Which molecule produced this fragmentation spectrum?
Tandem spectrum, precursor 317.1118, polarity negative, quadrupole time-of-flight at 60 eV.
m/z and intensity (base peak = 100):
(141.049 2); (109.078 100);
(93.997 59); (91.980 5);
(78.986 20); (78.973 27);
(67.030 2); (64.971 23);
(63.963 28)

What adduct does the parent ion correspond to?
[M-H]-
Q: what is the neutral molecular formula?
C12H22N4O2S2
Inferred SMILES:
CC(C)c1nsc(N2CCCC(CNS(C)(=O)=O)C2)n1
